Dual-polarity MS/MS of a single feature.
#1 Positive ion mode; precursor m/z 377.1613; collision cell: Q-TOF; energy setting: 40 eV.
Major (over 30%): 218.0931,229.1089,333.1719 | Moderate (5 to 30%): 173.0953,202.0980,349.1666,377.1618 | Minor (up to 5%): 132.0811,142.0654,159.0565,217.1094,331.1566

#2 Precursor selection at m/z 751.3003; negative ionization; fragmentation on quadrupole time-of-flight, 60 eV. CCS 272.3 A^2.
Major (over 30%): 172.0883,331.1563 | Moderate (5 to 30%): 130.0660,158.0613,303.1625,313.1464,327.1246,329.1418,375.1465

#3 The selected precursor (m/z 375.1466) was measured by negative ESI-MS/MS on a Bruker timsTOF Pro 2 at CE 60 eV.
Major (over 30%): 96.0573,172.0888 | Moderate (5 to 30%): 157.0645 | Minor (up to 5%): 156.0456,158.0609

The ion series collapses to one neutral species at 376.1540 from 377.1613 as [M+H]+, 376.1538 from 751.3003 as [2M-H]-, 376.1539 from 375.1466 as [M-H]-.
1. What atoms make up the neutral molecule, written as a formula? C21H20N4O3
2. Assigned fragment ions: from the [M-H]- precursor, 172.0888 C10H10N3-; 158.0609 C10H8NO-; 156.0456 C10H6NO-; 96.0573 C4H6N3-
3. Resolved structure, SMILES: Cc1nc(C)n(-c2ccc(C(=O)N3Cc4ccccc4CC3C(=O)O)cc2)n1
